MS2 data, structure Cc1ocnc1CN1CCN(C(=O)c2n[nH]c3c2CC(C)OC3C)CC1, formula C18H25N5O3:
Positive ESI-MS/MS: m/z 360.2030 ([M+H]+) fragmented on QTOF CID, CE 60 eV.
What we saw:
+++ >30% at m/z 96.0449 135.0563 179.0828.
++ 5-30% at m/z 87.0922 134.0720 178.0985.
+ <5% at m/z 69.0339 77.0390 204.1138 222.1250.
CCS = 195.3
